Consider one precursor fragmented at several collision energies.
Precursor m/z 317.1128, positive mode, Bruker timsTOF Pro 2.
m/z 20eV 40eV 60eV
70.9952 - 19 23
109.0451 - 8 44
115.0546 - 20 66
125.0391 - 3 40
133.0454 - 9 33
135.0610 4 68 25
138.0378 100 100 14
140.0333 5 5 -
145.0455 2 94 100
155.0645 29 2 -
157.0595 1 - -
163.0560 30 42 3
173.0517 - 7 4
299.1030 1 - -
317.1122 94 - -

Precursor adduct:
[M+H]+
Give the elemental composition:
C17H17FN2OS
Compound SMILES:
O=C(NCc1csc(C2CC2)n1)C1CC1c1ccccc1F
